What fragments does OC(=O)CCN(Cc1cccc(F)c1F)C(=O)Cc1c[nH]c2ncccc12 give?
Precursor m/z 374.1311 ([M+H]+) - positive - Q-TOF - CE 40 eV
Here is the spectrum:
m/z 131.061 100%, 159.056 15%, 127.036 8% = C7H5F2+, 302.110 7% = C16H14F2N3O+, 177.067 7%, 156.063 5% = C8H8F2N+, 374.131 5% = C19H18F2N3O3+, 216.084 4% = C10H12F2NO2+, 257.089 3%.
Ion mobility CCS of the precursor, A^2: 187.3
